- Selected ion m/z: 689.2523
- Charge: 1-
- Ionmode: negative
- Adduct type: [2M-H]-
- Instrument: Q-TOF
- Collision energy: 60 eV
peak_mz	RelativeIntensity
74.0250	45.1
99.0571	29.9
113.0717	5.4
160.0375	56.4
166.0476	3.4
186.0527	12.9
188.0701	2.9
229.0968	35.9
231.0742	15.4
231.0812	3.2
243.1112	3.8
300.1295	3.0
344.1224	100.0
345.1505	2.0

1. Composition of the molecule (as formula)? C15H18F3N3O3
2. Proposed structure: O=C(O)CNC(=O)CN1CCN(c2ccc(C(F)(F)F)cc2)CC1
